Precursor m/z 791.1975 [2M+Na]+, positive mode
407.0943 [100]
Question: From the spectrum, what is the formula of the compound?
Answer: C16H15F3N4O4
Question: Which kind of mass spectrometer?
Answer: Bruker timsTOF Pro 2
Question: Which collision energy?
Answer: 40 eV
Question: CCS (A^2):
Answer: 266.6
